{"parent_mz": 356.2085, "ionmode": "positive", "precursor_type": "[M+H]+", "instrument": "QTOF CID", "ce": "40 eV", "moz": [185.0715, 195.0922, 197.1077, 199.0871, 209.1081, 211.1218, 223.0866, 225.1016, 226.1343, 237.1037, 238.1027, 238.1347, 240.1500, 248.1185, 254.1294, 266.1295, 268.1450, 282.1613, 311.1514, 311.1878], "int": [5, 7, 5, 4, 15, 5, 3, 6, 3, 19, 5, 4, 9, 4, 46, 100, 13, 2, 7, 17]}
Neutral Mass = 355.2008
Precursor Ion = C19H26N5O2+
Fragments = 311.1878 C18H23N4O+; 311.1514 C17H19N4O2+; 268.1450 C16H18N3O+; 266.1295 C16H16N3O+; 254.1294 C15H16N3O+; 240.1500 C15H18N3+; 237.1037 C15H13N2O+; 209.1081 C14H13N2+
Neutral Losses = CH3NO (formamide (or NH3 + CO)) to 311.1878, C2H7N (dimethylamine or ethylamine) to 311.1514
Formula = C19H25N5O2
Rdbe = 10
Groups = amide; tertiary amine; benzene ring; piperidine; pyrazole
Smiles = c1ccc(-n2cc(C(=O)NCC)c(C3CCCN(CC(N)=O)C3)n2)cc1
